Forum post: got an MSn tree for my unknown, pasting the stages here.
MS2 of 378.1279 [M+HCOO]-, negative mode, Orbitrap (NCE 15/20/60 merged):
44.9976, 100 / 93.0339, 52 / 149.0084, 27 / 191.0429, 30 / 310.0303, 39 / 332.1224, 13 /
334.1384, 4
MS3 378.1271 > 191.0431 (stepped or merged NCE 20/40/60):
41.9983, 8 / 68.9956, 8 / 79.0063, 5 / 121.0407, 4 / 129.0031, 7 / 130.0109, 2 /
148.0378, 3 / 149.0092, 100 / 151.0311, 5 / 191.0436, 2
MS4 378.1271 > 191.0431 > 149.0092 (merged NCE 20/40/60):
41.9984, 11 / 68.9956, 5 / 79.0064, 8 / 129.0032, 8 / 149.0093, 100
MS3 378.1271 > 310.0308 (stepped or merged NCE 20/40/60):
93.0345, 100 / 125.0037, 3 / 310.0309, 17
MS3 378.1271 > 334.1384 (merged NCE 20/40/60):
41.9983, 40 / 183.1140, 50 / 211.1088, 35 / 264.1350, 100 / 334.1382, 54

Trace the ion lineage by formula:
C15H19F3N3O5- -(CO2)-> C14H19F3N3O3-
FORMULA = C14H18F3N3O3
SMILES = CC(C(=O)NCC1CCOCC1)n1nc(C(F)(F)F)ccc1=O
